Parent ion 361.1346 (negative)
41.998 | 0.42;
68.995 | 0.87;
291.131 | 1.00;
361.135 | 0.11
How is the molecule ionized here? [M-H]-
Calc. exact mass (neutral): 362.1429
Formulas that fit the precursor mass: C10H22N10OS2 (-0.2 ppm), C12H17F3N8O2 (-2.2 ppm), C14H20F6N2O2 (-2.8 ppm), C13H21F2N6O2P (-3.6 ppm), C16H24ClF5O (-4.7 ppm); 46 CHNOPSFCl formulas within 5 ppm
What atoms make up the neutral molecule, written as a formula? C14H20F6N2O2
Which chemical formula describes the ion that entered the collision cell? C14H19F6N2O2-
SMILES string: CC1(C)CC(NC(=O)C(F)(F)F)CC(C)(CNC(=O)C(F)(F)F)C1
MS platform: Orbitrap ID-X
CE: NCE 30
